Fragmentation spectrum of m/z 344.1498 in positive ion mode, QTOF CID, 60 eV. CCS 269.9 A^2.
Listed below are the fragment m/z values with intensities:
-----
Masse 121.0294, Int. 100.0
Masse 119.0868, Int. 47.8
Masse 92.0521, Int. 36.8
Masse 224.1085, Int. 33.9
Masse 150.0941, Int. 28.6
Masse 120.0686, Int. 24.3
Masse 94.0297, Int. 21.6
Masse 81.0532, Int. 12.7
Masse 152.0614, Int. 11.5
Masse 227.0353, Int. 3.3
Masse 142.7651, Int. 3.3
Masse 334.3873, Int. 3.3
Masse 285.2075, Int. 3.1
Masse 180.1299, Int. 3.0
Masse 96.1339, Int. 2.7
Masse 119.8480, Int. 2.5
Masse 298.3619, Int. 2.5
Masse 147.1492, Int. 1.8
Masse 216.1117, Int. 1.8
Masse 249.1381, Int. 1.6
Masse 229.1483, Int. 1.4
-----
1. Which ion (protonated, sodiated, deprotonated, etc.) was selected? [M+H]+
2. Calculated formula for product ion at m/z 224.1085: C15H14NO+
3. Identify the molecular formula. C19H21NO5
4. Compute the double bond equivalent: 10
5. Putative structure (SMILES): COC(=O)c1cc(CNC(=O)C2Cc3cc(C)c(C)cc3O2)oc1C
